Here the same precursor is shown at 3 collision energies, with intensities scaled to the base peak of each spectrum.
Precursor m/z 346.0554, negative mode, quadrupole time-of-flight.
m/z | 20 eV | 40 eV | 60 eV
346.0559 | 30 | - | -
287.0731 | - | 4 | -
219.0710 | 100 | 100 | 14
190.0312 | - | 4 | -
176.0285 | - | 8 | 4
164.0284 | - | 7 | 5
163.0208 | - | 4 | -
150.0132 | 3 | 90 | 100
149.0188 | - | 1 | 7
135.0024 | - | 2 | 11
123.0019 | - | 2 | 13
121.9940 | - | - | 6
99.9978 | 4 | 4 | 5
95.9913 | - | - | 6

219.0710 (C10H11N4S-) rules the low-energy spectrum, and 150.0132 (C6H4N3S-) rules the high-energy one.
adduct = [M-H]-
fragments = 219.0710 C10H11N4S-; 150.0132 C6H4N3S-; 135.0024 C6H3N2S-
formula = C13H13N7OS2
smiles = O=C(Nc1cnsn1)N1CCN(c2ncnc3sccc23)CC1
